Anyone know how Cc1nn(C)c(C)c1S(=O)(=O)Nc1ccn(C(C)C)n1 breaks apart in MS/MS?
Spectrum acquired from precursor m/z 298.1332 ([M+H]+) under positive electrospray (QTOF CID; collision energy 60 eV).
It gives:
strong (>30%): 82.0401 [C3H4N3+] 83.0484 109.0767 [C6H9N2+] 111.0923 [C6H11N2+]
medium (5-30%): 70.0655 82.0657 94.0664 [C6H8N+] 95.0613 [C5H7N2+] 110.0719 [C5H8N3+]
weak (<5%): 68.0496 80.0508 [C5H6N+] 96.0570
Ion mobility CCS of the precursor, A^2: 167.6
